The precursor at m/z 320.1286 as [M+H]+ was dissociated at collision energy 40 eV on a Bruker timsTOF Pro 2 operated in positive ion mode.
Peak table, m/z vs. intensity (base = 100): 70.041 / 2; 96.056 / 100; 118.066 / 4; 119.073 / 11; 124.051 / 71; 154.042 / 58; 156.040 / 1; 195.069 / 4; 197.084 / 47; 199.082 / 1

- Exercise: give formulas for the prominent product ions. 197.084 C10H14ClN2+; 195.069 C10H12ClN2+; 154.042 C8H9ClN+; 124.051 C5H6N3O+; 119.073 C8H9N+; 118.066 C8H8N+; 96.056 C4H6N3+
- Molecular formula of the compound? C15H18ClN5O
- rdbe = 9
- Predicted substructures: amide; aniline nitrogen; benzene ring; piperazine; aryl chloride
- Compound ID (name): 1-[4-(2-chlorophenyl)piperazin-1-yl]-3-(4H-1,2,4-triazol-3-yl)propan-1-one
- Predicted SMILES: O=C(CCc1nnc[nH]1)N1CCN(c2ccccc2Cl)CC1
